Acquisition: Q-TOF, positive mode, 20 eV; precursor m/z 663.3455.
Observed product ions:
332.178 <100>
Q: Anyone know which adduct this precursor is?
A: [2M+H]+
Q: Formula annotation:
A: C18H22FN3O2
